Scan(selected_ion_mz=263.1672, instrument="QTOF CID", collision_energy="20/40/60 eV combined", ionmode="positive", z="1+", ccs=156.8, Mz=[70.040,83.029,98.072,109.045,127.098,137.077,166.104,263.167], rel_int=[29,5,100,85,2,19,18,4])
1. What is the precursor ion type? [M+H]+
2. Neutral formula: C14H19FN4
3. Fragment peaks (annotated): 166.104 C10H13FN+, 137.077 C9H10F+, 109.045 C7H6F+, 98.072 C4H8N3+, 70.040 C2H4N3+
4. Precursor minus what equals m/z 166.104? C4H7N3
5. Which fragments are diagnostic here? 109.045 = fluorobenzyl
6. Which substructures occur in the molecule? secondary amine, benzene ring, aryl fluoride
7. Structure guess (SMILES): CCn1cnnc1CNC(C)Cc1ccc(F)cc1
